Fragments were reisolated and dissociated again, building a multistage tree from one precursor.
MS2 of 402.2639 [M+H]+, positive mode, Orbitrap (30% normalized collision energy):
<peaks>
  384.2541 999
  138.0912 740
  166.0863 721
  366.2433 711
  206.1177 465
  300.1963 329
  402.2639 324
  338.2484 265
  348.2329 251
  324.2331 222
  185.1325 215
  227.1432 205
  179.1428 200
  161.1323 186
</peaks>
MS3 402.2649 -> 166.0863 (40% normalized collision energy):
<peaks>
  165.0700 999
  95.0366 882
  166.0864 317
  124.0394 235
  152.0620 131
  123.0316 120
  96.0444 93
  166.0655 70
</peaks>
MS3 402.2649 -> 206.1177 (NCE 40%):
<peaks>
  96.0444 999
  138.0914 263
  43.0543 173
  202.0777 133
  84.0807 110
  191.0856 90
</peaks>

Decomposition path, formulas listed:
C24H36NO4+ -(C12H20O2)-> C12H16NO2+
Q: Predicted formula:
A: C24H35NO4
Q: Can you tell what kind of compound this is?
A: Alkaloids and derivatives > Cytochalasans > Aspochalasins
Q: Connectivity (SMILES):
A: C1(O)C=CC(=O)C23C(=O)NC(CC(C)C)C2C(C)C(C)=CC3C=C(C)CCC1O
Q: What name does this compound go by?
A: Aspochalasin D
